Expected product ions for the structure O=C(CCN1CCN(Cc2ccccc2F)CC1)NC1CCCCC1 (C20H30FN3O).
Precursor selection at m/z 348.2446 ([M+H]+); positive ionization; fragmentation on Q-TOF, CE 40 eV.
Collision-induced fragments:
|mz|Int. [%]|label|
|---:|---:|---:|
|70.066|13|C4H8N+|
|98.084|8|C5H10N2+|
|109.045|27|C7H6F+|
|164.088|27|C10H11FN+|
|207.130|100|C12H16FN2+|
CCS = 195.8
